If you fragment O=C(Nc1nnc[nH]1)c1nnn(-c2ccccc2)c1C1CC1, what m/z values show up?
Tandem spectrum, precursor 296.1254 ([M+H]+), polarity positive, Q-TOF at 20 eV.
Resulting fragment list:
+++ 30-100% at m/z 111.0304, 130.0653, 156.0814, 184.0765.
++ 5-30% at m/z 129.0700, 144.0816, 147.0673, 158.0968, 175.0619, 211.0872, 212.0815, 240.0882, 240.1238, 268.1200, 296.1260.
+ 0-5% at m/z 137.0826, 143.0745, 200.0930, 224.0821, 239.0802.
Ion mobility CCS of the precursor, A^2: 171.0
